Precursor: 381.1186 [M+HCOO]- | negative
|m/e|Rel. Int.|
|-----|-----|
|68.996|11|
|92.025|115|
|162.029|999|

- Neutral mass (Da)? 336.1198
- Formula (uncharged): C16H15F3N4O
- Formula, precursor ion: C17H16F3N4O3-
- Fragment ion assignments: 162.029 C5H3F3N3-; 92.025 C4H2N3-
- Molecular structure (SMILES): O=C(NC1CC1)c1cccc(CNc2nccc(C(F)(F)F)n2)c1
- Identify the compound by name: N-cyclopropyl-3-({[4-(trifluoromethyl)pyrimidin-2-yl]amino}methyl)benzamide
- Instrument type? Bruker timsTOF Pro 2
- CE: 60 eV
- Collision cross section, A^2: 186.9
